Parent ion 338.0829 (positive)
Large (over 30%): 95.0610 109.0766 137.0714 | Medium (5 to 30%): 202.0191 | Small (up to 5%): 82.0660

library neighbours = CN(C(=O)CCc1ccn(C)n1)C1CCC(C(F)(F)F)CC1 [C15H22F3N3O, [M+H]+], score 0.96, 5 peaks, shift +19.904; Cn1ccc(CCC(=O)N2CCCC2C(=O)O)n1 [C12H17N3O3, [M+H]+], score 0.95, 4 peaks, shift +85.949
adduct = [M+H]+
candidate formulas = C14H15F4NO2S (-1.0 ppm), C16H17Cl2N3O (+2.2 ppm), C14H16ClN5OS (-2.3 ppm), C8H14F3N3O8 (+6.9 ppm), C9H22Cl2N3O4P (+9.3 ppm); 90 CHNOPSFCl formulas within 10 ppm
formula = C16H17Cl2N3O
fragments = 202.0191 C9H10Cl2N+, 137.0714 C7H9N2O+, 109.0766 C6H9N2+, 95.0610 C5H7N2+
smiles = Cn1ccc(CCC(=O)N2CCc3c(Cl)cc(Cl)cc3C2)n1
instrument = Bruker timsTOF Pro 2
collision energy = 40 eV
ccs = 181.4
